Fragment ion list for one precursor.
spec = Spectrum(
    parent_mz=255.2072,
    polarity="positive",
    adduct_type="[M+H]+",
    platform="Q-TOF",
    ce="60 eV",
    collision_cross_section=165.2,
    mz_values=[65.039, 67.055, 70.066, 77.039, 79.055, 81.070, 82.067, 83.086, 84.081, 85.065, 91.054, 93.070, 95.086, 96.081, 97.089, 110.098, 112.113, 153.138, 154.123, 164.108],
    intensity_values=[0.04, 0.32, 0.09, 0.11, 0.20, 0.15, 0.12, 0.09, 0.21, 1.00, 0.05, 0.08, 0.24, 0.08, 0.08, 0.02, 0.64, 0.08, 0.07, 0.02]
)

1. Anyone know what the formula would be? C14H26N2O2
2. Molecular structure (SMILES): CC1CCCN(C(=O)CC2CCCCO2)C1CN
